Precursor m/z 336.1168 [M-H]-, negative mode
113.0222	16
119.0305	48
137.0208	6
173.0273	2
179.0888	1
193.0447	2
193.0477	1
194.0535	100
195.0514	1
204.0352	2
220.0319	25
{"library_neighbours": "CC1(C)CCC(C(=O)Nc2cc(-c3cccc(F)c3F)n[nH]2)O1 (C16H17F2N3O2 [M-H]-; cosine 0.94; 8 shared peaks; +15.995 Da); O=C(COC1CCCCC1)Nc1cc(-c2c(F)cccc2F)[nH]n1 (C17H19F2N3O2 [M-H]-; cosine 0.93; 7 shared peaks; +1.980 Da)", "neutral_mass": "337.1238", "formula": "C16H17F2N3O3", "precursor_ion": "C16H16F2N3O3-", "fragments": "194.0535 C9H6F2N3-, 113.0222 C6H3F2-", "smiles": "O=C(COCC1CCCO1)Nc1cc(-c2c(F)cccc2F)[nH]n1", "instrument": "Bruker timsTOF Pro 2", "collision_energy": "60 eV", "ccs": "182.2"}
